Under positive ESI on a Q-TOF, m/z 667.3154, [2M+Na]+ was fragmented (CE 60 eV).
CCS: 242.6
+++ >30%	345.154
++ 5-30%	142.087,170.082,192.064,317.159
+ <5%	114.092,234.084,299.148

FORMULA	C15H22N4O4
PRECURSOR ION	C30H44N8NaO8+
FRAGMENTS	345.154 C15H22N4NaO4+; 317.159 C14H22N4NaO3+; 192.064 C8H11NNaO3+; 170.082 C8H12NO3+; 142.087 C7H12NO2+
SMILES	N1(CC(=O)N(C)Cc2noc(C3CC3)n2)CCCCC(O)C1=O
